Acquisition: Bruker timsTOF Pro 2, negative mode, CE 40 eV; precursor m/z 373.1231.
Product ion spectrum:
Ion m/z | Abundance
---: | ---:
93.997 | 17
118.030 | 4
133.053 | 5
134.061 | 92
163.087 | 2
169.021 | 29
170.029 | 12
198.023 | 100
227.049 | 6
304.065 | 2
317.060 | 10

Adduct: [M-H]-
Formula: C19H22N2O4S
Groups: amide, sulfonamide, benzene ring
Smiles: C=CCOc1ccc(CN(C)C(=O)c2cccc(S(=O)(=O)NC)c2)cc1
